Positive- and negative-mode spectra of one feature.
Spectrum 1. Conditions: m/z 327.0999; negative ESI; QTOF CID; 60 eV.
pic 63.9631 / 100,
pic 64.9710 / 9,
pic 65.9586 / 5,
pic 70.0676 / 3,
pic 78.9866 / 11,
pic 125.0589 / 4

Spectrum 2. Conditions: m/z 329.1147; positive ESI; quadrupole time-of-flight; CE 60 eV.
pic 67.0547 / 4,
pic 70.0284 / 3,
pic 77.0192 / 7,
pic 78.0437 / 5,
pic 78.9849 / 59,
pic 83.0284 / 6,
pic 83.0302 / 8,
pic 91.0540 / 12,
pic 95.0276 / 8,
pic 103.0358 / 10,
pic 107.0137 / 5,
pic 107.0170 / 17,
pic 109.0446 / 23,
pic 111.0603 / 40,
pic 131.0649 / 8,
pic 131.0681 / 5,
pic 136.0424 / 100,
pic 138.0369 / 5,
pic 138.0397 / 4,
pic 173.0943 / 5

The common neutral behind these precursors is 328.1072 from 327.0999 as [M-H]-; 328.1074 from 329.1147 as [M+H]+.
Q: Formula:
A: C12H19F3N2O3S
Q: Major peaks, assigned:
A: from the [M-H]- precursor, 125.0589 C5H8F3-; 78.9866 CH3O2S-; 64.9710 HO2S-; 63.9631 O2S-
Q: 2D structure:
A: O=C(NC1CCCC(C(F)(F)F)C1)N1CCS(=O)(=O)CC1
